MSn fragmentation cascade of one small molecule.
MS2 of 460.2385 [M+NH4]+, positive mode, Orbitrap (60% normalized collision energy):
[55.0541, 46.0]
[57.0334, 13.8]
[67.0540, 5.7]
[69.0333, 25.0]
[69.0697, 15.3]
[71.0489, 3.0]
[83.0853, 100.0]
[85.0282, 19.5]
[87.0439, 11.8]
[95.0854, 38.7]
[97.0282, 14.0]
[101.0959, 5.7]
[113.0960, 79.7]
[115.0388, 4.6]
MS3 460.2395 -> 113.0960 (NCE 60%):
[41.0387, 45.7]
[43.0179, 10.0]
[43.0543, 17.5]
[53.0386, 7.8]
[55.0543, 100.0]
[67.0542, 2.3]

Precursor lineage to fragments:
C18H38NO12+ -(C11H25NO11)-> C7H13O+
Question: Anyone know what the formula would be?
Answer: C18H34O12
Question: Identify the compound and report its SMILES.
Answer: CC(C)C(O)(CO)CCOC1OC(COC2OCC(O)(CO)C2O)C(O)C(O)C1O
